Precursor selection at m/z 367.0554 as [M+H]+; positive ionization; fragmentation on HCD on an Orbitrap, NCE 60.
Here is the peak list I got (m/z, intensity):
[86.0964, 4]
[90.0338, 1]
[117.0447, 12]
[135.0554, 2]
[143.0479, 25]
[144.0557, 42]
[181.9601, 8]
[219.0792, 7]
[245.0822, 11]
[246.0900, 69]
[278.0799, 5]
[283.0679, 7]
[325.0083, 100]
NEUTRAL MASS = 366.0480
PRECURSOR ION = C18H16BrN4+
FRAGMENTS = 325.0083 C15H10BrN4+; 246.0900 C15H10N4+; 245.0822 C15H9N4+
NEUTRAL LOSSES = C3H6 (propene) to 325.0083
FORMULA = C18H15BrN4
RDBE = 13
GROUPS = benzene ring; imidazole; aryl bromide
SMILES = CCCn1c(-c2ccc(Br)cc2)nc2nc3ccccc3nc21
